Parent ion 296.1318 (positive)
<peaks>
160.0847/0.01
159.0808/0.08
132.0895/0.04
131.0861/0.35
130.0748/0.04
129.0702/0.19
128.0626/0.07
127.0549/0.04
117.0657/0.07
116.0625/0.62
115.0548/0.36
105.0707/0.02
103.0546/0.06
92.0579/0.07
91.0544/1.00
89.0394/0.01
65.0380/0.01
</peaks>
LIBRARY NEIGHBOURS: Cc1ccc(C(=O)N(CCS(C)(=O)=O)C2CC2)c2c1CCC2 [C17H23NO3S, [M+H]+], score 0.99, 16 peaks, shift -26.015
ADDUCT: [M+H]+
NEUTRAL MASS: 295.1242
CANDIDATE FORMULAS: C15H21NO3S (+1.0 ppm), C10H22ClN5OS (+3.9 ppm), C12H20ClF2N3O (-6.0 ppm), C13H20F3NOS (+9.3 ppm); 22 CHNOPSFCl formulas within 10 ppm
FORMULA: C15H21NO3S
PRECURSOR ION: C15H22NO3S+
FRAGMENTS: 116.0625 C9H8+, 115.0548 C9H7+, 91.0544 C7H7+
GROUPS: amide; sulfone; benzene ring
SMILES: CCS(=O)(=O)CCNC(=O)c1ccc(C)c2c1CCC2
INSTRUMENT: Bruker timsTOF Pro 2
COLLISION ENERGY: 60 eV
CCS: 168.9
